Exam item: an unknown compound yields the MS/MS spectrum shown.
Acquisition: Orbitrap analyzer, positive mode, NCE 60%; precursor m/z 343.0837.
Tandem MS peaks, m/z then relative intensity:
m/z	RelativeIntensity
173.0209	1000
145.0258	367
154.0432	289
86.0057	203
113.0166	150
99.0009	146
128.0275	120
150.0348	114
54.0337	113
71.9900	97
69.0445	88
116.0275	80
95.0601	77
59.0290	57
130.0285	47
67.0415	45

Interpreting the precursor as [M+H]+ gives M = 343.0837 - 1.0073, i.e. 342.0764 Da.
Mass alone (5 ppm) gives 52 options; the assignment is C14H13F3N4OS, error +0.6 ppm, RDBE 9.
Fragment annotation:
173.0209 C8H4F3O+, loss of C6H10N4S
154.0432 C6H8N3S+, loss of C8H6F3NO
150.0348 C8H5FNO+, loss of C6H9F2N3S
145.0258 C7H4F3+, loss of C7H10N4OS
128.0275 C4H6N3S+, loss of C10H8F3NO
113.0166 C4H5N2S+, loss of C10H9F3N2O
99.0009 C3H3N2S+, loss of C11H11F3N2O
Substructures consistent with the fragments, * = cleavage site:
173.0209 *C(=O)c1ccccc1C(F)(F)F
154.0432 *C1CN(c2nnc(C)s2)C1
145.0258 *c1ccccc1C(F)(F)F
99.0009 *c1nnc(C)s1
Best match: Cc1nnc(N2CC(NC(=O)c3ccccc3C(F)(F)F)C2)s1 [C14H13F3N4OS]
